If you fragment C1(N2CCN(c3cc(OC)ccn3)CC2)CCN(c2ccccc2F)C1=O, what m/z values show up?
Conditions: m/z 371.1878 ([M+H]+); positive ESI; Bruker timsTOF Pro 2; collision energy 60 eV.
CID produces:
108.0452 = 44
108.0690 = 16
124.0569 = 31 <C7H7FN+>
133.0771 = 9
136.0638 = 13
149.0718 = 8
151.0876 = 100
177.1034 = 27
Ion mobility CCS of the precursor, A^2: 185.8
